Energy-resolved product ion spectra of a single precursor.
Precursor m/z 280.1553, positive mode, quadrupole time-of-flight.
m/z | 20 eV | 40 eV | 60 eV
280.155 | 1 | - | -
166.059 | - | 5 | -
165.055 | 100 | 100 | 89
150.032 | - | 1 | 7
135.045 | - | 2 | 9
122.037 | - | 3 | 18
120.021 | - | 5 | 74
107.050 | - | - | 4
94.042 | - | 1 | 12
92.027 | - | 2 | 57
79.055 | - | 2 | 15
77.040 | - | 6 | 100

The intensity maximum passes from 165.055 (C9H9O3+) at low energy to 77.040 (C6H5+) at high energy.
{"adduct": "[M+H]+", "fragments": "165.055 C9H9O3+, 122.037 C7H6O2+, 120.021 C7H4O2+, 94.042 C6H6O+, 92.027 C6H4O+, 79.055 C6H7+, 77.040 C6H5+", "formula": "C15H21NO4", "smiles": "COc1cc(CN2CC(C)OC(C)C2)cc2c1OCO2"}
